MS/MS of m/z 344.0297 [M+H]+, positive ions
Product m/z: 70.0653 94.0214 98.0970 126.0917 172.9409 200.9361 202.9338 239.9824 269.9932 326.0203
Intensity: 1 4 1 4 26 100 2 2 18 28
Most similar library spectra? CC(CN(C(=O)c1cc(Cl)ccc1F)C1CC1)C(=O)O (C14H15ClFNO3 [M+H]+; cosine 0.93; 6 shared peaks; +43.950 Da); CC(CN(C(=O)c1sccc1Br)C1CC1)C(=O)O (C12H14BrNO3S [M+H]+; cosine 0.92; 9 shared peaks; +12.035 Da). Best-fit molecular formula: C14H15BrFNO3. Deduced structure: CC(CN(C(=O)c1cc(Br)ccc1F)C1CC1)C(=O)O. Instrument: Bruker timsTOF Pro 2. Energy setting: 20/40/60 eV combined. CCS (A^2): 164.8.
